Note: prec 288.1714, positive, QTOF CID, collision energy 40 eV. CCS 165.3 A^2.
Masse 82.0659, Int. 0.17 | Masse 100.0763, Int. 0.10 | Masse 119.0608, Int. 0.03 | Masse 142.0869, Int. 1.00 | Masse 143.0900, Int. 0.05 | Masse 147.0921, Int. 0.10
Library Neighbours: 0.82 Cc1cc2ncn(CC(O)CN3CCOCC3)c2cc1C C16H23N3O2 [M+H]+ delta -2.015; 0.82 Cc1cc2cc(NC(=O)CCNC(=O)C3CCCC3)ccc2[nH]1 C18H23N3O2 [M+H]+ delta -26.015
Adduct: [M+H-H2O]+
Formula: C16H23N3O3
Precursor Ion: C16H22N3O2+
Smiles: C1CN(C(=O)COC)CCN1C(=O)C(C)(C)c1ccccn1
